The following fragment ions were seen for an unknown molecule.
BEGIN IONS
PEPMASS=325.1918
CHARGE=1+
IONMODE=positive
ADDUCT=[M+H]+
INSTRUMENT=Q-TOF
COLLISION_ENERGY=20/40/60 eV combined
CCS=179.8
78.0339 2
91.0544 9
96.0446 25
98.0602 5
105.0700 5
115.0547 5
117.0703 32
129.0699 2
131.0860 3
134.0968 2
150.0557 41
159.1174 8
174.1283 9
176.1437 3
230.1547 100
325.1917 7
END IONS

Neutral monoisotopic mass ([M+H]+): 325.1918 - 1.0073 = 324.1845 Da
Note: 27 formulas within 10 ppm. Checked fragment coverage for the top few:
C17H25FN2O3 -1.2 ppm, 100%
C20H24N2O2 +2.3 ppm, 100%
C13H21FN8O +7.1 ppm, 84%
C17H28N2O2S -8.1 ppm, 100%
Parsimony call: C20H24N2O2 (+2.3 ppm, RDBE 10) beats C17H25FN2O3, which covers the fragments equally but needs more heteroatom kinds.
Fragment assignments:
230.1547 C15H20NO+, loss of C5H5NO
174.1283 C12H16N+, loss of C8H9NO2
159.1174 C12H15+, loss of C8H10N2O2
150.0557 C8H8NO2+, loss of C12H17N
117.0703 C9H9+, loss of C11H16N2O2
96.0446 C5H6NO+, loss of C15H19NO
91.0544 C7H7+, loss of C13H18N2O2; benzyl/tropylium
Output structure CC1CC(c2ccccc2)C(C)N1C(=O)CCn1ccccc1=O, formula C20H24N2O2.
